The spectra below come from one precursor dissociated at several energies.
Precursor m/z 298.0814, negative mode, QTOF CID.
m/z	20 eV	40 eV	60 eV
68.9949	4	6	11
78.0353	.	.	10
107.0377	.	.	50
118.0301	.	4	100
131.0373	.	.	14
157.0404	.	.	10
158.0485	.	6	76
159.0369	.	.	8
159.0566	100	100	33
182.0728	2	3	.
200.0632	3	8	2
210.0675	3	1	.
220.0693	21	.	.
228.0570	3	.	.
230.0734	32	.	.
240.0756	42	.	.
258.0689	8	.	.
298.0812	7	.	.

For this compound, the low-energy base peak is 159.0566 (C9H7N2O-) and the high-energy base peak is 118.0301 (C7H4NO-).
1. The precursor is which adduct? [M-H]-
2. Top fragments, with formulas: 230.0734 C12H9FN3O-; 159.0566 C9H7N2O-; 158.0485 C9H6N2O-; 157.0404 C9H5N2O-; 131.0373 C8H5NO-; 118.0301 C7H4NO-; 68.9949 CF3-
3. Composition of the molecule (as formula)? C13H12F3N3O2
4. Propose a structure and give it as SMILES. O=C(COc1ccc(-n2cccn2)cc1)NCC(F)(F)F
